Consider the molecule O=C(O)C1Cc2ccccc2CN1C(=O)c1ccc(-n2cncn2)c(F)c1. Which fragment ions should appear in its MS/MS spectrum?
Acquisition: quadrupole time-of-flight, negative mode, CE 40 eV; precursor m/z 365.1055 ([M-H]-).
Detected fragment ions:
>30%	162.0473
5-30%	115.0296,142.0410,158.0612,257.0716,259.0864
<5%	130.0655,135.0360,301.1098
